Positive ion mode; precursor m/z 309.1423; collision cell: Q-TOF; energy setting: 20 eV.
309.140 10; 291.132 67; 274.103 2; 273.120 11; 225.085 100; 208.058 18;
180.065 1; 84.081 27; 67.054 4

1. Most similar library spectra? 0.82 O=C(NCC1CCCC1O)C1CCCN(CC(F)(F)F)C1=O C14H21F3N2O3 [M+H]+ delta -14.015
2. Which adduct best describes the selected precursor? [M+H]+
3. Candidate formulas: C13H19F3N2O3 (+0.8 ppm), C9H18F2N8S (+2.3 ppm), C15H26ClFOS (-8.7 ppm); 34 CHNOPSFCl formulas within 10 ppm
4. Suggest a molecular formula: C13H19F3N2O3
5. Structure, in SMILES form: CC1(O)CC(NC(=O)C2CCCN(CC(F)(F)F)C2=O)C1
